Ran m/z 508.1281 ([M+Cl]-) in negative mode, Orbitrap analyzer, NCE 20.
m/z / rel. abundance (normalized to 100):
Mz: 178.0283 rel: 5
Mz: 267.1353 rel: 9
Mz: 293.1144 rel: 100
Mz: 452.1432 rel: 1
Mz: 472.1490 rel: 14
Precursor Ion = C22H19ClF4N7O-
Formula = C22H19F4N7O
Class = Pyrazoles
Groups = urea; benzene ring; pyrazole; pyrimidine; trifluoromethyl; aryl fluoride
Name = AD80
Smiles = CC(C)n1nc(-c2ccc(NC(=O)Nc3cc(C(F)(F)F)ccc3F)cc2)c2c(N)ncnc21
